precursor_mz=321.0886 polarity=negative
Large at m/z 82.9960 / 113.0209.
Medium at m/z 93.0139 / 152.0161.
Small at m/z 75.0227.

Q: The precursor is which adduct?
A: [M-H]-
Q: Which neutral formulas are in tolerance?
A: C11H20ClN4O3P (-0.9 ppm), C16H16F2N2OS (+2.3 ppm), C17H17F2O2P (+7.6 ppm); 71 CHNOPSFCl formulas within 10 ppm
Q: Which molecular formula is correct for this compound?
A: C16H16F2N2OS
Q: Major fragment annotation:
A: 152.0161 C7H6NOS-, 113.0209 C6H3F2-, 93.0139 C6H2F-, 82.9960 C4H3S-
Q: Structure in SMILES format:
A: CN1CCC(NC(=O)c2ccsc2)C1c1ccc(F)c(F)c1
Q: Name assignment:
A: N-[2-(3,4-difluorophenyl)-1-methylpyrrolidin-3-yl]thiophene-3-carboxamide
Q: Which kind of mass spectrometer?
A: Bruker timsTOF Pro 2
Q: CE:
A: 60 eV
Q: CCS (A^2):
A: 173.8
